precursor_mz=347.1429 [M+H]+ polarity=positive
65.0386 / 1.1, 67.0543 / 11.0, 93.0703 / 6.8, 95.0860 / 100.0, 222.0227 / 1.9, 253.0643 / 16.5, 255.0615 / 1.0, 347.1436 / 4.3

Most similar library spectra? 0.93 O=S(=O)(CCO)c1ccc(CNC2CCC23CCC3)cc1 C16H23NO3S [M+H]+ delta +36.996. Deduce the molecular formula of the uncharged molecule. C18H22N2O3S. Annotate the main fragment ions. 253.0643 C11H13N2O3S+; 95.0860 C7H11+; 93.0703 C7H9+; 67.0543 C5H7+. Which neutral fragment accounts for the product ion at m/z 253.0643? C7H10. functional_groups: sulfonamide, benzene ring. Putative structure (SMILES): Cc1nc(S(=O)(=O)N(C)C(C2CC2)C2CC2)c(-c2ccccc2)o1. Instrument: Bruker timsTOF Pro 2. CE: 20 eV. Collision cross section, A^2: 177.2.
